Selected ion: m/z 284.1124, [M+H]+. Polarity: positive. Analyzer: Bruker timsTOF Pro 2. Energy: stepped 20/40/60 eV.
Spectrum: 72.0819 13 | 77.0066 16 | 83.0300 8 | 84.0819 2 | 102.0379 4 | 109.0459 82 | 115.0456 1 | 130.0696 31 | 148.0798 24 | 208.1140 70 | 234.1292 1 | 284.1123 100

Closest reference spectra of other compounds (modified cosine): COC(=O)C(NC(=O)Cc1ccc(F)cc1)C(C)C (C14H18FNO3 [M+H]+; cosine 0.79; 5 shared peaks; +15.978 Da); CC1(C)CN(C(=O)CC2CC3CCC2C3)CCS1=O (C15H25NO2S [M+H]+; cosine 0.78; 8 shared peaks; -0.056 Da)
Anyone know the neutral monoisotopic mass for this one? 283.1042
Top-ranked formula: C14H18FNO2S
Please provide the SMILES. CC1(C)CN(C(=O)Cc2cccc(F)c2)CCS1=O
